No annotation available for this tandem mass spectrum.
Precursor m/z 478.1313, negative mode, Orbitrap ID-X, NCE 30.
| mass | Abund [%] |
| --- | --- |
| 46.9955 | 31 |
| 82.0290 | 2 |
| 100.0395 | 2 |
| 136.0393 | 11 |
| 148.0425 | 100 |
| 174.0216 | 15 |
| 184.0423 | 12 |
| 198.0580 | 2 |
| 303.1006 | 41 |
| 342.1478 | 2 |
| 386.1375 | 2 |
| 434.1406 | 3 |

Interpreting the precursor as [M-H]- gives M = 478.1313 + 1.0073, i.e. 479.1386 Da.
Candidates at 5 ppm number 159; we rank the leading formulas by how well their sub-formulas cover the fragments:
C26H25NO6S -3.5 ppm, 100%
C15H27F2N3O10S +0.1 ppm, 99%
C19H22FN7O5S -0.3 ppm, 99%
C15H27ClN9O3PS +0.4 ppm, 99%
C18H28F2N5O2PS2 -0.9 ppm, 99%
Most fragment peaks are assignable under C26H25NO6S, so it is kept (-3.5 ppm, RDBE 15).
Can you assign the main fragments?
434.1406 C25H24NO4S-, loss of carbon dioxide (CO2)
303.1006 C20H15O3-, loss of C6H9NO3S
174.0216 C6H8NO3S-, loss of C20H16O3
148.0425 C5H10NO2S-, loss of C21H14O4
46.9955 CH3S-, loss of C25H21NO6
Product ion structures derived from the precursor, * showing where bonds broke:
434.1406 *C(CCSC)NC(=O)Cc1c(C)c2cc3c(-c4ccc(C)cc4)coc3cc2oc1=O
303.1006 *Cc1c(C)c2cc3c(-c4ccc(C)cc4)coc3cc2oc1=O
174.0216 *C(=O)NC(CCSC)C(=O)O
148.0425 *NC(CCSC)C(=O)O
Chemotaxonomic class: Organoheterocyclic compounds / Benzofurans
We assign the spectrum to EiM07-29218, formula C26H25NO6S, SMILES CSCCC(NC(=O)Cc1c(C)c2cc3c(-c4ccc(C)cc4)coc3cc2oc1=O)C(=O)O.
